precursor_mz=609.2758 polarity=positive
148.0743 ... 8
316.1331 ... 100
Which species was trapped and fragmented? [2M+Na]+
Top-ranked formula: C16H20FNO3
Which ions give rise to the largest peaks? 148.0743 C7H11NNaO+
Any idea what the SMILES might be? c1ccc(C(C)C(=O)N(CC(C)C(=O)O)C2CC2)c(F)c1
Which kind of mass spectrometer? Bruker timsTOF Pro 2
Which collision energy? 20/40/60 eV combined
Collision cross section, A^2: 231.1
